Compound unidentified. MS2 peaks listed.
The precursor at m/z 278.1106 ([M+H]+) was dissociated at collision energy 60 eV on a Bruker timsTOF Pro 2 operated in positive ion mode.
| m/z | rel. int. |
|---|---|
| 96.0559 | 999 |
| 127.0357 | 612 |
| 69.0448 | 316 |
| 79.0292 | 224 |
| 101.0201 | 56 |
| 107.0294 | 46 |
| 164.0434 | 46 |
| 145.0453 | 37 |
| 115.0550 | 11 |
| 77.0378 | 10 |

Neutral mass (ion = [M+H]+): 278.1106 - 1.0073 = 277.1033 Da.
Got 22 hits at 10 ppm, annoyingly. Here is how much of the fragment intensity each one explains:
C14H13F2N3O +2.4 ppm, 100%
C7H10F3N9 +7.9 ppm, 100%
C9H16FN5O2S +8.8 ppm, 100%
Both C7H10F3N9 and C14H13F2N3O rationalize the MS/MS pattern to the same extent, and the correct formula is C14H13F2N3O (+2.4 ppm, RDBE 9).
The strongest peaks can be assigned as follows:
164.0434 C10H6F2+, loss of C4H8N3O
127.0357 C7H5F2+, loss of C7H9N3O
107.0294 C7H4F+, loss of C7H10FN3O
96.0559 C4H6N3+, loss of C10H8F2O
79.0292 C4H3N2+, loss of C10H11F2NO
Likely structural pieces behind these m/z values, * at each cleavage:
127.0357 *Cc1ccc(F)c(F)c1
96.0559 *Nc1cnccn1
79.0292 *c1cnccn1
Final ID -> O=C(CCCc1ccc(F)c(F)c1)Nc1cnccn1 | C14H13F2N3O
